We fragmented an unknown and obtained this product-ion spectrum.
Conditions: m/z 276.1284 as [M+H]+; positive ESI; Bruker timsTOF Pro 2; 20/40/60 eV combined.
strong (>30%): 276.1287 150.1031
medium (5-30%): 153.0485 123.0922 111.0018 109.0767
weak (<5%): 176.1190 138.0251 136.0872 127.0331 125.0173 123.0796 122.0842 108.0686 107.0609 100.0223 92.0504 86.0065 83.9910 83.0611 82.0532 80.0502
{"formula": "C13H17N5S", "smiles": "c1csc(N2CCN(c3cc(C)nc(C)n3)CC2)n1"}
